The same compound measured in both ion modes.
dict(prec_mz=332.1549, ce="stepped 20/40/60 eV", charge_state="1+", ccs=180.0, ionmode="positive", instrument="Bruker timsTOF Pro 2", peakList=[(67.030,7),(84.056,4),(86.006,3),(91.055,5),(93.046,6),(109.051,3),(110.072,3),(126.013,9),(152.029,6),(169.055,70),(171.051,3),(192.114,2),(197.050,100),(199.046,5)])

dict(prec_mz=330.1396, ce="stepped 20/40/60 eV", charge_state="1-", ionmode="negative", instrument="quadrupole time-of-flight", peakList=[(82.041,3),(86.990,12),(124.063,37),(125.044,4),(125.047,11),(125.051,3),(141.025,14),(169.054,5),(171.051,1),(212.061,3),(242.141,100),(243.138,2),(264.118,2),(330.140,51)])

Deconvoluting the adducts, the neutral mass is 331.1476 from 332.1549 as [M+H]+; 331.1469 from 330.1396 as [M-H]-.
formula: C16H21N5OS
fragments: from the [M-H]- precursor, 141.025 C4H5N4S-, 86.990 C3H3OS-
smiles: CC(Sc1nc(N)cc(N)n1)C(=O)NCC(C)c1ccccc1
